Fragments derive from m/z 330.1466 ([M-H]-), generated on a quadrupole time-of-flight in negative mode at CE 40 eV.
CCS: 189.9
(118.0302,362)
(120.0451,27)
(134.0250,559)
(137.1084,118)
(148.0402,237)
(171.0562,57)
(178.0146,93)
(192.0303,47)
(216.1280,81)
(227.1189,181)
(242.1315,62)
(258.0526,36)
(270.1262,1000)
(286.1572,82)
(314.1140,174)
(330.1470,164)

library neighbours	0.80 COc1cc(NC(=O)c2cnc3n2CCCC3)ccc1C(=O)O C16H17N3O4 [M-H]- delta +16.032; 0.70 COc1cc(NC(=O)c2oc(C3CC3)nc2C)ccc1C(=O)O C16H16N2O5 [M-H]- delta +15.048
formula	C17H21N3O4
smiles	COc1cc(NC(=O)c2cc(C(C)(C)C)nn2C)ccc1C(=O)O
